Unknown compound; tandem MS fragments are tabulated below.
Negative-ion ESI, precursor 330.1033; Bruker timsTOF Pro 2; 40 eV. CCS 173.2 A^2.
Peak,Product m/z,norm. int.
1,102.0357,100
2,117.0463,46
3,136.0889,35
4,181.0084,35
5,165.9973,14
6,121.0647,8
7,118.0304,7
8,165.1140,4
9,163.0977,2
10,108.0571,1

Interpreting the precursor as [M-H]- gives M = 330.1033 + 1.0073, i.e. 331.1106 Da.
Of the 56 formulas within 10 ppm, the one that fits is C15H17N5O2S (+0.8 ppm, RDBE 10).
Product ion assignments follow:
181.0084 C7H5N2O2S-, loss of C8H11N3
165.9973 C7H4NO2S-, loss of C8H12N4
165.1140 C8H13N4-, loss of C7H3NO2S
136.0889 C7H10N3-, loss of C8H6N2O2S
117.0463 C7H5N2-, loss of C8H11N3O2S
102.0357 C7H4N-, loss of C8H12N4O2S
Assign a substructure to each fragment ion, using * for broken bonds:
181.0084 *N(*)S(=O)(=O)c1ccccc1C#N
165.9973 *S(=O)(=O)c1ccccc1C#N
165.1140 *N1CCC(c2n[nH]c(C)n2)CC1
102.0357 *c1ccccc1C#N
Matched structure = 2-{[4-(5-methyl-1H-1,2,4-triazol-3-yl)piperidin-1-yl]sulfonyl}benzonitrile, C15H17N5O2S, C1CC(c2n[nH]c(C)n2)CCN1S(=O)(=O)c1ccccc1C#N
